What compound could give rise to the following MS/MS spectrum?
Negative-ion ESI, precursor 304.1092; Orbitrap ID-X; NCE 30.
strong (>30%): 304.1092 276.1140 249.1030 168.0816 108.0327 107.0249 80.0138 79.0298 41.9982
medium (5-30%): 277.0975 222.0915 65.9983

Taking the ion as [M-H]-, the neutral mass is 304.1092 + 1.0073 = 305.1165 Da.
Only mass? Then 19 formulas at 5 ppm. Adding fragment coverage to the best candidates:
C18H15N3O2 +0.2 ppm, 100%
C8H13F2N9O2 +1.5 ppm, 100%
C10H19N5O4S +2.3 ppm, 100%
Parsimony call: C18H15N3O2 (+0.2 ppm, RDBE 13) beats C8H13F2N9O2, which covers the fragments equally but needs more heteroatom kinds.
Identify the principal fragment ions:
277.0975 C17H13N2O2-, loss of hydrogen cyanide (CHN)
276.1140 C17H14N3O-, loss of carbon monoxide (CO)
168.0816 C12H10N-, loss of C6H4N2O2
108.0327 C5H4N2O-, loss of C13H10NO
107.0249 C5H3N2O-, loss of C13H11NO
79.0298 C4H3N2-, loss of C14H11NO2
41.9982 CNO-, loss of C17H14N2O; cyanate
The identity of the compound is O=C(NN=Cc1ccoc1)c1cc(C2CC2)nc2ccccc12, formula C18H15N3O2.
Note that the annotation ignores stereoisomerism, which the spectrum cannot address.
